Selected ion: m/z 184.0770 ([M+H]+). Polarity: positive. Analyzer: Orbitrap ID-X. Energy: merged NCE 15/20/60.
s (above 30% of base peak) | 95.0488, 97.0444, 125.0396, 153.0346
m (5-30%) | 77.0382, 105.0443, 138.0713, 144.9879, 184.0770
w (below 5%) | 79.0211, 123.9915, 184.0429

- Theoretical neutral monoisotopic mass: 183.0696
- Dominant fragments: 153.0346 C8H6FO2+, 138.0713 C8H9FN+, 125.0396 C7H6FO+, 97.0444 C6H6F+, 77.0382 C6H5+
- Ion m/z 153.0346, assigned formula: C8H6FO2+
- Signature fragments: 77.0382 = phenyl
- Neutral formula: C9H10FNO2
- Calculate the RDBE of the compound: 5
- What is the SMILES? OC(=O)C(NC)c1ccc(F)cc1
